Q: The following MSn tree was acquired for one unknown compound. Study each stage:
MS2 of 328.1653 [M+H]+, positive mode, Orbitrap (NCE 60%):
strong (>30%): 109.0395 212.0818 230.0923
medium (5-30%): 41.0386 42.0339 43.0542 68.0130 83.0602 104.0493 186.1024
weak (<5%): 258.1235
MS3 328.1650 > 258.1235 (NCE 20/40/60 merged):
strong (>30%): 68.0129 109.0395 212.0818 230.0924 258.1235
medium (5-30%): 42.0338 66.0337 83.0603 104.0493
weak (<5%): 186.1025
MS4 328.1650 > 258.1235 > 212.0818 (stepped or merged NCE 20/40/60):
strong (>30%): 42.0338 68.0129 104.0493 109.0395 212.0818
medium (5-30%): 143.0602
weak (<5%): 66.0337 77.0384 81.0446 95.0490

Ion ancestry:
C18H22N3O3+ -(C4H6O)-> C14H16N3O2+ -(C2H6O)-> C12H10N3O+
Formula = C18H21N3O3
Smiles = c1ccccc1-c1nc(C)c(C(=O)OCC)c(NC(=O)C(C)C)n1
